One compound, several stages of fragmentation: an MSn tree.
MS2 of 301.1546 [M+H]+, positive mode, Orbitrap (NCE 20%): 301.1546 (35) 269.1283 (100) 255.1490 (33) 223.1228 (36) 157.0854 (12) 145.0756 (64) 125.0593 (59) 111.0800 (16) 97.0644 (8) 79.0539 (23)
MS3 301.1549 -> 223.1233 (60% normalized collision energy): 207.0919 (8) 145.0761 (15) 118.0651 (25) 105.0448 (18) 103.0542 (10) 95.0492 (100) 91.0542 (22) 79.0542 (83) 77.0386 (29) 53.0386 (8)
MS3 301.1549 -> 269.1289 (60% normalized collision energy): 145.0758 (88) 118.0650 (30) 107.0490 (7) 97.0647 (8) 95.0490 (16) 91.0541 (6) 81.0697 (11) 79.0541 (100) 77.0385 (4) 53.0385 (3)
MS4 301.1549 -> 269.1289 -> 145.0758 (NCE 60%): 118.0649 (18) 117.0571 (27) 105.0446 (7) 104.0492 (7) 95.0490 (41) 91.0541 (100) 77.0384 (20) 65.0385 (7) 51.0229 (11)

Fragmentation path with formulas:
C17H21N2O3+ -(C2H6O3)-> C15H15N2+
C17H21N2O3+ -(CH4O)-> C16H17N2O2+ -(C7H8O2)-> C9H9N2+
1. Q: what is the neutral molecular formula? C17H20N2O3
2. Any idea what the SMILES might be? COC1CCC(C(=O)O)(n2cc(-c3ccccc3)cn2)CC1
